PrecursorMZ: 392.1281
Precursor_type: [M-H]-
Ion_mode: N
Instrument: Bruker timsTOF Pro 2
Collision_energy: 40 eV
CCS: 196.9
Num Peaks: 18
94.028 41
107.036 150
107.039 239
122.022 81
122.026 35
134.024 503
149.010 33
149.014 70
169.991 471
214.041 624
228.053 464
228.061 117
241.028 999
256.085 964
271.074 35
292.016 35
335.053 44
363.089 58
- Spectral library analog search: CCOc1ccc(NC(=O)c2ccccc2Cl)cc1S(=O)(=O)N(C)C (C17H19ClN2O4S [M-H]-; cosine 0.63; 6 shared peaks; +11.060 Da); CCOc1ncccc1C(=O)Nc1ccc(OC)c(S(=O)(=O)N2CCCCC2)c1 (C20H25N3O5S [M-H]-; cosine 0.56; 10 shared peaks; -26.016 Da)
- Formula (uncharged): C18H23N3O5S
- Major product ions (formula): 241.028 C9H9N2O4S-, 134.024 C7H4NO2-, 107.039 C6H5NO-
- Functional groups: amide; sulfonamide; benzene ring; pyridine
- Resolved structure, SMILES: CCOc1ccc(NC(=O)c2cccnc2OCC)cc1S(=O)(=O)N(C)C
